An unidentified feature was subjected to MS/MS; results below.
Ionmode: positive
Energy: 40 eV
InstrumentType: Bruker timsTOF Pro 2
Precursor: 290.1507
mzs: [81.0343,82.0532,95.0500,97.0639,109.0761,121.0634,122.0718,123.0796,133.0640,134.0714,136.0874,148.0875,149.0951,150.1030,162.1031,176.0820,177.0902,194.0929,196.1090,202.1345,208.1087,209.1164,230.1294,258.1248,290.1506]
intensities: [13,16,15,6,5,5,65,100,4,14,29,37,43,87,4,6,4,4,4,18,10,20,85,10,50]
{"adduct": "[M+H]+", "formula": "C15H19N3O3", "smiles": "COC(=O)C1CCc2nnc(CCc3ccco3)n2CC1"}
